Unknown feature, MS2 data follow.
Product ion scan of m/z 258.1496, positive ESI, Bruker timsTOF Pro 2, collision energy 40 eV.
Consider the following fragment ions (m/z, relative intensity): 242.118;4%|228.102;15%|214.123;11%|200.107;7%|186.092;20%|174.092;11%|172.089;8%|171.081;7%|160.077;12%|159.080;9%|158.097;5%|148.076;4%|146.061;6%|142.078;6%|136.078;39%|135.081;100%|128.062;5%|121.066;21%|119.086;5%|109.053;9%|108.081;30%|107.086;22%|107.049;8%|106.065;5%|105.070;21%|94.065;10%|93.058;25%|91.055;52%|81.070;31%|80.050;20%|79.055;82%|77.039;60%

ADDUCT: [M+H]+
NEUTRAL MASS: 257.1416
PRECURSOR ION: C16H20NO2+
FRAGMENTS: 135.081 C9H11O+, 79.055 C6H7+, 77.039 C6H5+
DIAGNOSTIC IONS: 77.039 = phenyl
FORMULA: C16H19NO2
RDBE: 8
GROUPS: benzene ring
SMILES: Cc1cc(C)cc(OCc2noc3c2CCCC3)c1
